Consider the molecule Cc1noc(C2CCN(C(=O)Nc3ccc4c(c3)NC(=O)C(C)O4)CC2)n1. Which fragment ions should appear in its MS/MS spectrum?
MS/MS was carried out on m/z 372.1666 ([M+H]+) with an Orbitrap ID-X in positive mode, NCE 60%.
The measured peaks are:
# Mid, 5-30%
82.0649 [C5H8N+] 151.0867 [C8H11N2O+] 56.0493 [C3H6N+] 95.0489 [C6H7O+] 110.0599 [C6H8NO+] 123.0916 [C7H11N2+] 112.0756 [C6H10NO+] 95.0602 [C5H7N2+] 83.0238 [C3H3N2O+] 55.0540 [C4H7+] 108.0680 [C6H8N2+] 65.0384 [C5H5+]
# High, above 30% of base peak
67.0540 [C5H7+] 69.0445 [C3H5N2+] 94.0649 [C6H8N+] 84.0805 [C5H10N+]
